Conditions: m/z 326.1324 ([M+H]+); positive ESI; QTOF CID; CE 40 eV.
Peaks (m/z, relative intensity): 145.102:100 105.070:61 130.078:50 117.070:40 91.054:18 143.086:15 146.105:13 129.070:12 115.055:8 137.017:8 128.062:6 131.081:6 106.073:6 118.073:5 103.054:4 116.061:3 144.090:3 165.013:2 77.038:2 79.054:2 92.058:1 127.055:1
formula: C18H19N3OS
smiles: Cc1ccccc1C(NC(=O)Cc1cn2ccsc2n1)C1CC1
